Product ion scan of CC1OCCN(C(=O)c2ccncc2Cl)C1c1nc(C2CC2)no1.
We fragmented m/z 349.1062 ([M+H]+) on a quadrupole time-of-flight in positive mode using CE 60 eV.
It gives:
(76.0186 7) C5H2N+,(78.0341 8) C5H4N+,(84.9843 35),(100.0763 2) C5H10NO+,(111.9955 100) C5H3ClN+,(113.0030 44),(114.0111 31) C5H5ClN+,(119.0250 2),(131.0610 2) C8H7N2+,(139.0065 5) C6H4ClN2+,(139.9906 67) C6H3ClNO+,(145.0766 2) C9H9N2+,(155.0012 9) C6H4ClN2O+
CCS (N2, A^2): 176.6
